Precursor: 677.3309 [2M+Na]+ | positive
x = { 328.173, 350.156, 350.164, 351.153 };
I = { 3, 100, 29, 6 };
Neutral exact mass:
327.1695
What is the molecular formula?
C17H21N5O2
MS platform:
Bruker timsTOF Pro 2
Energy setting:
40 eV
Collision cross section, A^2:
245.9
